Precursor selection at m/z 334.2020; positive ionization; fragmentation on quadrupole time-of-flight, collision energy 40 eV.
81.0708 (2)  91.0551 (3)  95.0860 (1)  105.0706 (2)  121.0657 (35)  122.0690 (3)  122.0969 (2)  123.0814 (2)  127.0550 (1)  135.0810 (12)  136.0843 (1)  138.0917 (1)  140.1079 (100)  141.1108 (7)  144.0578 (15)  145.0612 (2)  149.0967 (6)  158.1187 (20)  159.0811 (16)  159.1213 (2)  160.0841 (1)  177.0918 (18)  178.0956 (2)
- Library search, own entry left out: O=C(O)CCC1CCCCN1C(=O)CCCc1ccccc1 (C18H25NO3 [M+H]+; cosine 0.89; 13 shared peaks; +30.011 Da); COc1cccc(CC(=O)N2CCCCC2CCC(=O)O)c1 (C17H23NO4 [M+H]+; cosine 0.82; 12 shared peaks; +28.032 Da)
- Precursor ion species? [M+H]+
- Candidate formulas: C19H27NO4 (+2.1 ppm), C14H28ClN5O2 (+4.7 ppm), C20H28FNS (+6.2 ppm); 20 CHNOPSFCl formulas within 10 ppm
- Neutral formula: C19H27NO4
- Give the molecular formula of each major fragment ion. 177.0918 C11H13O2+, 159.0811 C11H11O+, 158.1187 C8H16NO2+, 149.0967 C10H13O+, 144.0578 C10H8O+, 140.1079 C8H14NO+, 135.0810 C9H11O+, 121.0657 C8H9O+
- What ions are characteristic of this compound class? 121.0657 = methoxybenzyl; 91.0551 = benzyl/tropylium
- Connectivity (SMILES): COc1ccc(CCCC(=O)N2CCCCC2CCC(=O)O)cc1
